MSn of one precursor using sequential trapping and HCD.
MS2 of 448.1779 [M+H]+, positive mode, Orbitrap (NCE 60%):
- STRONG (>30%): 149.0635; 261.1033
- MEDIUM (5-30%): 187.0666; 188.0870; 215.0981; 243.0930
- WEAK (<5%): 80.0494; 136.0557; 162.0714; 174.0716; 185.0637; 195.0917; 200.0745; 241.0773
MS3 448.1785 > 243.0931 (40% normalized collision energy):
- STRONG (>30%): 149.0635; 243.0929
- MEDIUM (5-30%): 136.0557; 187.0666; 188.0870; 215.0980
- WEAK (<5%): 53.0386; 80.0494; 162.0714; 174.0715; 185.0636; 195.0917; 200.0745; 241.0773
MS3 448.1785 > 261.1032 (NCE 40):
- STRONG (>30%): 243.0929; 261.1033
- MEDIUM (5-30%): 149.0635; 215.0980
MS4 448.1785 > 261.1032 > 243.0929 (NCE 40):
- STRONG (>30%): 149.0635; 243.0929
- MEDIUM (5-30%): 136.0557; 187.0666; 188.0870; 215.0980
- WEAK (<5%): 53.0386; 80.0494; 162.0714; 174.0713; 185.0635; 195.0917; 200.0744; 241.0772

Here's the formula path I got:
C24H23FN5O3+ -(C10H11N3O2)-> C14H12FN2O+
FORMULA	C24H22FN5O3
SMILES	Cc1ccc(-n2nc(C(=O)Nc3cccc(C4(C)NC(=O)NC4=O)c3)c3c2CCC3)c(F)c1
